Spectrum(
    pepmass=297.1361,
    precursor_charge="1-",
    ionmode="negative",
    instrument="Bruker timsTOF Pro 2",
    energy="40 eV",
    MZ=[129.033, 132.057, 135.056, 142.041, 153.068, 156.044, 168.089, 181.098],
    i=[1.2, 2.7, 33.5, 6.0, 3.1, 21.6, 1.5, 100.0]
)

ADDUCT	[M-H]-
FORMULA	C16H18N4O2
FRAGMENTS	181.098 C9H13N2O2-; 153.068 C7H9N2O2-; 135.056 C7H7N2O-
SMILES	CCOC1(c2nc(-c3nccc4[nH]ccc34)no2)CCCC1
NAME	5-(1-ethoxycyclopentyl)-3-{1H-pyrrolo[3,2-c]pyridin-4-yl}-1,2,4-oxadiazole
